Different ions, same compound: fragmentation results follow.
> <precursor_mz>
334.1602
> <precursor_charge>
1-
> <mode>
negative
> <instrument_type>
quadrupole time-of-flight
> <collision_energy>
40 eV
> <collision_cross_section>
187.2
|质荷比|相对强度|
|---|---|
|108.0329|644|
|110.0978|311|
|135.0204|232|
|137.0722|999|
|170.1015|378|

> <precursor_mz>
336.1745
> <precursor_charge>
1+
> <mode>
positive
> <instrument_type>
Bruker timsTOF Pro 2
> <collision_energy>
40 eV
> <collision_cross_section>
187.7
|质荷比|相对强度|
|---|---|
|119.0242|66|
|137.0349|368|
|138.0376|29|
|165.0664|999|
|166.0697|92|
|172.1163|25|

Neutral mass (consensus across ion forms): 335.1675 from 334.1602 as [M-H]-; 335.1672 from 336.1745 as [M+H]+
Best-fit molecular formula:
C17H25N3O2S
Which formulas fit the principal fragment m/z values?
from the [M-H]- precursor, 170.1015 C9H16NS-; 137.0722 C7H9N2O-; 135.0204 C6H3N2O2-; 110.0978 C7H12N-; 108.0329 C5H4N2O-
Structure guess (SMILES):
C1CCCCC12CN(C(=O)Nc1ccc(=O)n(CC)c1)CCS2
Name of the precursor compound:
N-(1-ethyl-6-oxo-1,6-dihydropyridin-3-yl)-1-thia-4-azaspiro[5.5]undecane-4-carboxamide
